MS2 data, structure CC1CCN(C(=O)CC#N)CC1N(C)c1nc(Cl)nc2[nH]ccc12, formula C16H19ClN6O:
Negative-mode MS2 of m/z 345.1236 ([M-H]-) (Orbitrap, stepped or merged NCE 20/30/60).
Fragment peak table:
65.998:86 116.025:7 130.028:4 144.044:4 180.020:31 181.028:2 185.070:5 254.104:3 278.117:100 345.123:28
